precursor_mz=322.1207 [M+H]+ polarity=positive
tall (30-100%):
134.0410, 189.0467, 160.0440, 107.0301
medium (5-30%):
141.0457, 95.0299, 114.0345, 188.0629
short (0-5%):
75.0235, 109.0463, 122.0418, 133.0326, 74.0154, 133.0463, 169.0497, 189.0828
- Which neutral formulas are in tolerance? C15H16FN3O4 (+2.9 ppm), C11H22ClF2NO5 (-6.3 ppm), C12H20FN3O4S (-7.6 ppm), C14H19F3NO2P (+8.9 ppm); 53 CHNOPSFCl formulas within 10 ppm
- Which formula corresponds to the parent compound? C15H16FN3O4
- Predicted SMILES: O(C)CC(C)(NC(=O)c1ccn(-c2cccc(F)c2)n1)C(=O)O
- Which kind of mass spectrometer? Bruker timsTOF Pro 2
- Collision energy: 60 eV
- Collision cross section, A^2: 173.8
